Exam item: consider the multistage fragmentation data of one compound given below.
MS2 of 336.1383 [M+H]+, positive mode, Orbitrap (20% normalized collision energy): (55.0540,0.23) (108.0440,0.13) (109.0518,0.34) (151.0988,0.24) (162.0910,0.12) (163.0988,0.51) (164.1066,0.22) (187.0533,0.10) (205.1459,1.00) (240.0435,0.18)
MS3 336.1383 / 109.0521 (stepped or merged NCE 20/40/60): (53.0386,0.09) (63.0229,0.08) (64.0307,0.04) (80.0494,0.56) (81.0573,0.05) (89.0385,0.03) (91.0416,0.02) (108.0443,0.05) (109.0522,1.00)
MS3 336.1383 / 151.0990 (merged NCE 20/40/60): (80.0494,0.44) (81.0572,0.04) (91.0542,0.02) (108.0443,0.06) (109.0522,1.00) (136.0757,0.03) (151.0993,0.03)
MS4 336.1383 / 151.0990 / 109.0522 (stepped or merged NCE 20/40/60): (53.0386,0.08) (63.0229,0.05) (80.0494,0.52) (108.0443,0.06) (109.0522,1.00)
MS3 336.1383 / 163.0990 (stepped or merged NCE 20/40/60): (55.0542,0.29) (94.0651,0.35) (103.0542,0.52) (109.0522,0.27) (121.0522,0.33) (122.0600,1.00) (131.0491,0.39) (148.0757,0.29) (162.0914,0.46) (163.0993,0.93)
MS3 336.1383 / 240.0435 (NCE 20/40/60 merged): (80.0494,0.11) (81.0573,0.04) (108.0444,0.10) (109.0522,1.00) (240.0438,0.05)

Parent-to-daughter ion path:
C16H22N3O3S+, minus C10H15N2O2S gives C6H7NO+
C16H22N3O3S+, minus C7H9N2O2S gives C9H13NO+, minus C3H6 gives C6H7NO+
C16H22N3O3S+, minus C7H12 gives C9H10N3O3S+
{"formula": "C16H21N3O3S", "smiles": "CC(C)Oc1ccccc1NS(=O)(=O)c1ccnn1C1CCC1"}
